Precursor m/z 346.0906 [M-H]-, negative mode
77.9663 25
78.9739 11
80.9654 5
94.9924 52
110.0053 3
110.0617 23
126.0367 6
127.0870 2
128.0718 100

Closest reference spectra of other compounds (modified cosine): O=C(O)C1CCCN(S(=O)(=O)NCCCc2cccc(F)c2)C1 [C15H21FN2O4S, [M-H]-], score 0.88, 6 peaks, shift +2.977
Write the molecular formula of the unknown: C13H21N3O4S2
Major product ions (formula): 128.0718 C6H10NO2-, 94.9924 H3N2O2S-, 77.9663 NO2S-
Compound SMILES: CCc1cnc(CCNS(=O)(=O)N2CCCC(C(=O)O)C2)s1
MS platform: Bruker timsTOF Pro 2
Collision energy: 60 eV
Collision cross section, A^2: 177.4
